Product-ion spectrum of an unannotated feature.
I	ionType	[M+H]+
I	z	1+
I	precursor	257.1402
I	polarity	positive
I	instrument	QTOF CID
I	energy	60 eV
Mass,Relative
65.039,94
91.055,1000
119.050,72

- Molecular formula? C14H16N4O
- What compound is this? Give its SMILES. Cc1ccccc1C(=O)NCCNc1cnccn1
